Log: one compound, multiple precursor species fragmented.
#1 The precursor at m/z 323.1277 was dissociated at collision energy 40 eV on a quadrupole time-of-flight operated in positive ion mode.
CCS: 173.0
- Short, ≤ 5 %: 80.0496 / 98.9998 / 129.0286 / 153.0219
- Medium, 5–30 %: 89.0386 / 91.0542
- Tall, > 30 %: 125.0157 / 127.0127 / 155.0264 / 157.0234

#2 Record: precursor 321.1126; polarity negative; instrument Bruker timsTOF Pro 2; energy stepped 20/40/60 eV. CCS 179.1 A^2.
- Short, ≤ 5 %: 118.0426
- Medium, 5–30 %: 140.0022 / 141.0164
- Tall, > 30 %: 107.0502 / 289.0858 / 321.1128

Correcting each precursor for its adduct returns 322.1204 from 323.1277 as [M+H]+; 322.1199 from 321.1126 as [M-H]-.
Q: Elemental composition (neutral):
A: C15H19ClN4O2
Q: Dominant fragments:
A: from the [M-H]- precursor, 289.0858 C14H14ClN4O-; 107.0502 C7H7O-
Q: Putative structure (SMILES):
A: COc1cc(Cl)ccc1CN1CC(OC)C(c2c[nH]nn2)C1
Q: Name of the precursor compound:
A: 4-[(3S,4S)-1-[(4-chloro-2-methoxyphenyl)methyl]-4-methoxypyrrolidin-3-yl]-1H-1,2,3-triazole
